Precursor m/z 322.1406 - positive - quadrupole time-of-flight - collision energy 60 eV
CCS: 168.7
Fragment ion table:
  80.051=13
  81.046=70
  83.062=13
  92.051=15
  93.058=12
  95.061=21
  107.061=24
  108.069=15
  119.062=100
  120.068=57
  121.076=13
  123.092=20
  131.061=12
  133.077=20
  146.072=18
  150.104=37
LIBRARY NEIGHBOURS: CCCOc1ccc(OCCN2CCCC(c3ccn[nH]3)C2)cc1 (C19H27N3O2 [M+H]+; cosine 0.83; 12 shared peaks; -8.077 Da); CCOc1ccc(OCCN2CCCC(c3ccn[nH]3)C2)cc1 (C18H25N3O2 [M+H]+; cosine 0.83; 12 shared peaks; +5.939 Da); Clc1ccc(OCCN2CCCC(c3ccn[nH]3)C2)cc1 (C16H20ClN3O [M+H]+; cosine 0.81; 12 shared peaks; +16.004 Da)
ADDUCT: [M+H]+
NEUTRAL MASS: 321.1323
FORMULA: C13H21F2N3O2S
SMILES: CC(CC(F)F)CS(=O)(=O)N1CCCC(c2ccn[nH]2)C1
